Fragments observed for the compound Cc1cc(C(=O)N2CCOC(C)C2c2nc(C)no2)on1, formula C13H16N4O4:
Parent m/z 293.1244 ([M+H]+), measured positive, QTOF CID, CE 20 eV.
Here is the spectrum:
m/z:100.0759 i:56 assignment:C5H10NO+ / m/z:110.0238 i:72 assignment:C5H4NO2+ / m/z:126.0553 i:31 assignment:C6H8NO2+ / m/z:181.0975 i:37 assignment:C9H13N2O2+ / m/z:209.0927 i:999 assignment:C10H13N2O3+ / m/z:293.1245 i:44 assignment:C13H17N4O4+
Ion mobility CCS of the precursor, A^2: 165.6
